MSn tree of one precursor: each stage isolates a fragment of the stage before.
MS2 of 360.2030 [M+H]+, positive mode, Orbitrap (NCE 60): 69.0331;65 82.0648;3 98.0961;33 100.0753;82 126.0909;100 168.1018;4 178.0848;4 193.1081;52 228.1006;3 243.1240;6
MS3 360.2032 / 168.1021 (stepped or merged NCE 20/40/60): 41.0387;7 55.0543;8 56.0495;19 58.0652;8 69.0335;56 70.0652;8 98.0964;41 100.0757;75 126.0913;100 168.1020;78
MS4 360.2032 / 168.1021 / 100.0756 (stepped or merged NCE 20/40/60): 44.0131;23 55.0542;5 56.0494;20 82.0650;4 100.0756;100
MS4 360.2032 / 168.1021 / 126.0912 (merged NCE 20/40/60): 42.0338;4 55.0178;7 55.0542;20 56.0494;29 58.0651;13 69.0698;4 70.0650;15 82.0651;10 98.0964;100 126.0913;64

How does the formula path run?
C18H26N5O3+, minus C9H12N4O gives C9H14NO2+, minus C4H4O gives C5H10NO+
C18H26N5O3+, minus C9H12N4O gives C9H14NO2+, minus C2H2O gives C7H12NO+
{"formula": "C18H25N5O3", "smiles": "Cc1cc2c(c(NC(=O)CC(C)N3CCCCC3=O)nn2C)c(=O)n1C"}
